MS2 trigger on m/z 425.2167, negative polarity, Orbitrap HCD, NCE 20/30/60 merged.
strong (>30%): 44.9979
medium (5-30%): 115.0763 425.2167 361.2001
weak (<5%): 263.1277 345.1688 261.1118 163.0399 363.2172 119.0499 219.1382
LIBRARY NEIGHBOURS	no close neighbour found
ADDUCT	[M+HCOO]-
FORMULA	C21H32O6
FRAGMENTS	361.2001 C21H29O5-, 263.1277 C15H19O4-, 115.0763 C6H11O2-, 44.9979 CHO2-
CLASS	Organoheterocyclic compounds > Naphthofurans
SMILES	CCCCCC(=O)OC1C=C2C(=O)OCC2(O)C2(C)CCC(O)C(C)(C)C12
